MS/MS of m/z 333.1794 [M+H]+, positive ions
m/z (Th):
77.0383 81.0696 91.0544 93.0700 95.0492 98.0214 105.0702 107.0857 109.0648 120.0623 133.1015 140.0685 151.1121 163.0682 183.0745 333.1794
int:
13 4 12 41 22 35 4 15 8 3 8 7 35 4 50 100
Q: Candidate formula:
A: C16H23F3N2O2
Q: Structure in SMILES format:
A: O=C(NC(C1CC1)C(F)(F)F)NC12CC3CC(CC(O)(C3)C1)C2
Q: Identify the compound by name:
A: 3-(1-cyclopropyl-2,2,2-trifluoroethyl)-1-(3-hydroxyadamantan-1-yl)urea
Q: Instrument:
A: Bruker timsTOF Pro 2
Q: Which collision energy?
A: 20/40/60 eV combined
Q: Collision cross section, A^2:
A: 174.2
